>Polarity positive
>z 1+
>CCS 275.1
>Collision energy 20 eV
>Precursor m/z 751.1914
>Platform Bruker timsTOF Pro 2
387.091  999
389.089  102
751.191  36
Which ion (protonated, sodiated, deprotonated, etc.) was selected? [2M+Na]+
Which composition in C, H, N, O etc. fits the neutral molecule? C18H21ClN2O2S
What's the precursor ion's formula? C36H42Cl2N4NaO4S2+
How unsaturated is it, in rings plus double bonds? 9
